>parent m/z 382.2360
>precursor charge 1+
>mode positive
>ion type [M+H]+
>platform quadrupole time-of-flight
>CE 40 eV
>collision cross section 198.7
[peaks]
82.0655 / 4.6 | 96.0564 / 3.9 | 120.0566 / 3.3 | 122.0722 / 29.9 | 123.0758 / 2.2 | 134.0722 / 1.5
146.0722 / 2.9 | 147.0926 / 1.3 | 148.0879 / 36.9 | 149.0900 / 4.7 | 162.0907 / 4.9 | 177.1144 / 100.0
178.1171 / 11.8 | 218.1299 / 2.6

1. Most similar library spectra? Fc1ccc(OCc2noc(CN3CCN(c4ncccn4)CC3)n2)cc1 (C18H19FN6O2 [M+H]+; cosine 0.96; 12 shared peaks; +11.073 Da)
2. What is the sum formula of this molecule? C20H27N7O
3. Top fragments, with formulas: 177.1144 C9H13N4+, 148.0879 C8H10N3+, 122.0722 C6H8N3+
4. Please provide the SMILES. O=C(CCN1CCN(c2ncccn2)CC1)N1CCN(c2ccccn2)CC1
